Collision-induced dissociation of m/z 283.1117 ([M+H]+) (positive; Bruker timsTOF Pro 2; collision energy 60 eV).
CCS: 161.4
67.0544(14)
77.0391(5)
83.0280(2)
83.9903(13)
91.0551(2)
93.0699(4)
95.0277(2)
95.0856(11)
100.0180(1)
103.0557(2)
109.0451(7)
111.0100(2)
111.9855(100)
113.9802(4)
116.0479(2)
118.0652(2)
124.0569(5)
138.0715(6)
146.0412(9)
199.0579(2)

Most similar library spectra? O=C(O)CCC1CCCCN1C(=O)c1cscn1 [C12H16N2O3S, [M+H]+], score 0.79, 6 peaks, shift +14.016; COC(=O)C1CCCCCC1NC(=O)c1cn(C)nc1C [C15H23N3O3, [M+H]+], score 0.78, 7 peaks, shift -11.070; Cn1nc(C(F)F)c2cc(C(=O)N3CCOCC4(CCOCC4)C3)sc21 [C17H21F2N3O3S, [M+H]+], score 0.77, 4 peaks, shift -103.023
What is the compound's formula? C13H18N2O3S
How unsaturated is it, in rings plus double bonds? 6
What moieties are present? ester; amide; methoxy; thiazole
What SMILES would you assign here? COC(=O)C1(CNC(=O)c2cscn2)CCCCC1
